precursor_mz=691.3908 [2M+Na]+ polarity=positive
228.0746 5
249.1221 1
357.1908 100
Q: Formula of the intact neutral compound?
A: C17H26N4O3
Q: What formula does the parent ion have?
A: C34H52N8NaO6+
Q: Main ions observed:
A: 357.1908 C17H26N4NaO3+; 228.0746 C10H11N3NaO2+
Q: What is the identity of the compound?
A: 3-[(4-ethoxypiperidine-1-carbonyl)amino]-N-(5-methylpyridin-2-yl)propanamide
Q: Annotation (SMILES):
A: CCOC1CCN(C(=O)NCCC(=O)Nc2ccc(C)cn2)CC1
Q: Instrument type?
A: Bruker timsTOF Pro 2
Q: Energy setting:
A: 40 eV
Q: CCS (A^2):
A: 263.3
